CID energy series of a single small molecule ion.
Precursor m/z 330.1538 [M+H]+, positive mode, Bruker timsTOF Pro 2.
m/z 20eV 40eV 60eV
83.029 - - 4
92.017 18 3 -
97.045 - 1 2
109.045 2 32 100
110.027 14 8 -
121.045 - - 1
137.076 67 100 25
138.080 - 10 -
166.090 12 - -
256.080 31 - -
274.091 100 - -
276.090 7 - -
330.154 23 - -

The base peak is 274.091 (C12H17FNO3S+) when the collision energy is low and 109.045 (C7H6F+) when it is high.
{"fragments": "274.091 C12H17FNO3S+; 256.080 C12H15FNO2S+; 166.090 C6H16NO2S+; 137.076 C9H10F+; 110.027 C2H8NO2S+; 109.045 C7H6F+; 92.017 C2H6NOS+", "formula": "C16H24FNO3S", "smiles": "c1cc(F)ccc1C(C)(C)C(=O)NCCS(=O)(=O)C(C)(C)C", "name": "2-(4-fluorophenyl)-2-methyl-N-[2-(2-methylpropane-2-sulfonyl)ethyl]propanamide"}
